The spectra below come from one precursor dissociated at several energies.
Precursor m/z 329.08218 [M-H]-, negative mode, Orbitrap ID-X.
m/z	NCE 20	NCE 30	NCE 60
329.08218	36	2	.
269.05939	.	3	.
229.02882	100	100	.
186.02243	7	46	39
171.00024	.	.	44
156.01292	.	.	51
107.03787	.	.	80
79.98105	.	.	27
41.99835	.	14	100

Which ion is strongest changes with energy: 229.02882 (C8H9N2O4S-) at the low end, 41.99835 (CNO-) at the high end.
Note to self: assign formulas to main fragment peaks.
229.02882 C8H9N2O4S-; 186.02243 C7H8NO3S-; 171.00024 C6H5NO3S-; 156.01292 C6H6NO2S-; 107.03787 C6H5NO-; 79.98105 H2NO2S-; 41.99835 CNO-
What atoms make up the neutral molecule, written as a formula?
C13H18N2O6S
Annotated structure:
COc1ccc(S(=O)(=O)NC(C)(C)CC(=O)O)cc1C(N)=O
